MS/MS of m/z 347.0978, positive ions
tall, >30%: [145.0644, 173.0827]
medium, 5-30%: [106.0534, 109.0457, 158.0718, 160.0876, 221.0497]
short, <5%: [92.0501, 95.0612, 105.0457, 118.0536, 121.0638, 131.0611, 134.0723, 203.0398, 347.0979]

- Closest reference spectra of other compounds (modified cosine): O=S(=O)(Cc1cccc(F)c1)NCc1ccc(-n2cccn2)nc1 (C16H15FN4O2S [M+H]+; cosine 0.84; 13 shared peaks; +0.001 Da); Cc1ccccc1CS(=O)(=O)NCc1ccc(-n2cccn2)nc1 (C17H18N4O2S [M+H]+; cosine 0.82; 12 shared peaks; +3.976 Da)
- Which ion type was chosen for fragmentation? [M+H]+
- Formula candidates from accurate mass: C8H17ClF2N8OS (+0.8 ppm), C16H15FN4O2S (+1.6 ppm), C17H16FN2O3P (+6.5 ppm); 102 CHNOPSFCl formulas within 10 ppm
- Elemental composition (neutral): C16H15FN4O2S
- What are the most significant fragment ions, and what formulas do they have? 221.0497 C9H9N4OS+, 173.0827 C9H9N4+, 109.0457 C7H6F+
- Candidate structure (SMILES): O=S(=O)(Cc1ccccc1F)NCc1ccc(-n2cccn2)nc1
- Instrument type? Bruker timsTOF Pro 2
- Which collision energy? 40 eV
- CCS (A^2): 177.6
